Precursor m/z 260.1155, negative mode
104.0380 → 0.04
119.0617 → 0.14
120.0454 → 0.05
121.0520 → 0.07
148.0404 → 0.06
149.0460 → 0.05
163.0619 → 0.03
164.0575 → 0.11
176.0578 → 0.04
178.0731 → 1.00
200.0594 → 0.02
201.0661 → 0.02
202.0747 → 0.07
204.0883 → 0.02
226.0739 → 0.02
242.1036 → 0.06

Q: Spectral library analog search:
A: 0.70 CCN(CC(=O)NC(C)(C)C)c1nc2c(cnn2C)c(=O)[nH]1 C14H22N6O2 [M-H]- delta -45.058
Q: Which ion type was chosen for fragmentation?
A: [M-H]-
Q: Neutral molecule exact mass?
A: 261.1226
Q: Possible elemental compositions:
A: C12H15N5O2 (+0.8 ppm), C12H23NOS2 (+2.6 ppm), C10H20N3O3P (-5.6 ppm), C6H17F2N5O4 (-8.0 ppm); 11 CHNOPSFCl formulas within 10 ppm
Q: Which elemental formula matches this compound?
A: C12H15N5O2
Q: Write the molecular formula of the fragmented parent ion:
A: C12H14N5O2-
Q: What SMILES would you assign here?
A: Cn1ncc2c(=O)[nH]c(N3CC(O)C4(CC4)C3)nc21
Q: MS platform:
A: Bruker timsTOF Pro 2
Q: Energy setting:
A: 40 eV
Q: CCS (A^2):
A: 164.1
